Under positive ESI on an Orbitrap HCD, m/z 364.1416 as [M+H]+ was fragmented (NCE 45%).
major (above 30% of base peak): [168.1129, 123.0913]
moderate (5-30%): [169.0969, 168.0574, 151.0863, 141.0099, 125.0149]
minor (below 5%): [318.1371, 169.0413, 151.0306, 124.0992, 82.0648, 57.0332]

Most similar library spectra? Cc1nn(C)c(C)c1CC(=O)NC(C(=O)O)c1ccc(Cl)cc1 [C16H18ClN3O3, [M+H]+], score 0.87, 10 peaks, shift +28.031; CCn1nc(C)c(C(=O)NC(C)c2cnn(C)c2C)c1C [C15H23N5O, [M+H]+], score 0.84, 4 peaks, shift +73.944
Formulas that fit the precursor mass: C14H20F3N5OS (+0.7 ppm), C16H26FNO3S2 (+1.4 ppm), C18H22ClN3O3 (-1.8 ppm), C10H27FN5O2PS2 (+4.2 ppm); 44 CHNOPSFCl formulas within 5 ppm
Deduce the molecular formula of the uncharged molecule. C18H22ClN3O3
Determine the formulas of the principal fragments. 168.1129 C8H14N3O+, 151.0863 C8H11N2O+, 141.0099 C7H6ClO+, 125.0149 C7H6Cl+, 123.0913 C7H11N2+
SMILES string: CCC(NC(=O)Cc1c(C)nn(C)c1C)(C(=O)O)c1ccc(Cl)cc1
Annotated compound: 2-(4-chlorophenyl)-2-[2-(1,3,5-trimethyl-1H-pyrazol-4-yl)acetamido]butanoic acid
